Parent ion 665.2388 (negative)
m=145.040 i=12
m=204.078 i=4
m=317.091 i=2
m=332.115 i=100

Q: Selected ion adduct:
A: [2M-H]-
Q: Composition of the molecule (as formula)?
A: C18H15N5O2
Q: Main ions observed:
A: 332.115 C18H14N5O2-; 145.040 C8H5N2O-
Q: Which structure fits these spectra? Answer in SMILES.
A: COc1ccc(-c2nc(CNC(=O)c3ccc(C#N)cc3)n[nH]2)cc1
Q: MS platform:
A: Bruker timsTOF Pro 2
Q: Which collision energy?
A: 40 eV
Q: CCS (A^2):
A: 262.5
